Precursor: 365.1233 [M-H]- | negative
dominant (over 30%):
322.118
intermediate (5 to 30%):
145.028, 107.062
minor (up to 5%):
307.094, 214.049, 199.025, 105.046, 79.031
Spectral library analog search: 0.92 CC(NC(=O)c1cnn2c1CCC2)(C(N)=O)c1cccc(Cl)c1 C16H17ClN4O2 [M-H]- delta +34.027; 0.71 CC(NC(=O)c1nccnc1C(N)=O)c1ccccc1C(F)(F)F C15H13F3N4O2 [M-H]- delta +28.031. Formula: C17H17F3N4O2. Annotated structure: CC(NC(=O)c1cnn2c1CCC2)(C(N)=O)c1cccc(C(F)(F)F)c1. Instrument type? Bruker timsTOF Pro 2. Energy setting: stepped 20/40/60 eV. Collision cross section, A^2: 185.4.
